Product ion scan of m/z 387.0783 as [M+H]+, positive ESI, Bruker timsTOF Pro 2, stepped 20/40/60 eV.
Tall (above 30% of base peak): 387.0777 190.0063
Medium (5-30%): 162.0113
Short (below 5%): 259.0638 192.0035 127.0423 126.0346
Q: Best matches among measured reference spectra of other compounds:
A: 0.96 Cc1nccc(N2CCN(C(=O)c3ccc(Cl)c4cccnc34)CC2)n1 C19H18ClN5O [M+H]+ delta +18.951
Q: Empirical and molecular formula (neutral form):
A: C19H16Cl2N4O
Q: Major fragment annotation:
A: 190.0063 C10H5ClNO+, 162.0113 C9H5ClN+, 127.0423 C9H5N+, 126.0346 C9H4N+
Q: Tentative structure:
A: O=C(c1ccc(Cl)c2cccnc12)N1CCN(c2ccncc2Cl)CC1
Q: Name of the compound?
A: 5-chloro-8-[4-(3-chloropyridin-4-yl)piperazine-1-carbonyl]quinoline
